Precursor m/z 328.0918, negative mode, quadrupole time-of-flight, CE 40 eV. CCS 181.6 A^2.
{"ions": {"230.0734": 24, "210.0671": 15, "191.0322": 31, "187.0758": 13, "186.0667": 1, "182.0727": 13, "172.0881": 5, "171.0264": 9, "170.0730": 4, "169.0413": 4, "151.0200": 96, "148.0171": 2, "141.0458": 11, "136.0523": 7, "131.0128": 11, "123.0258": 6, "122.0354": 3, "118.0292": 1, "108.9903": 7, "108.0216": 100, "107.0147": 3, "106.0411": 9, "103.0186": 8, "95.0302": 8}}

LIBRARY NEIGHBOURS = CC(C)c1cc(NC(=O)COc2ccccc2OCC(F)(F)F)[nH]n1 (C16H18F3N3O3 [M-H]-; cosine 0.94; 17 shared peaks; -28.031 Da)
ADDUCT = [M-H]-
CANDIDATE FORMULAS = C14H14F3N3O3 (+1.1 ppm), C12H19N5O2S2 (+3.2 ppm), C16H15N3O5 (-6.4 ppm); 63 CHNOPSFCl formulas within 10 ppm
FORMULA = C14H14F3N3O3
FRAGMENTS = 210.0671 C12H8N3O-; 191.0322 C8H6F3O2-; 182.0727 C11H8N3-; 151.0200 C8H4FO2-; 131.0128 C8H3O2-
NAME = N-(3-methyl-1H-pyrazol-5-yl)-2-[2-(2,2,2-trifluoroethoxy)phenoxy]acetamide
SMILES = Cc1cc(NC(=O)COc2ccccc2OCC(F)(F)F)[nH]n1
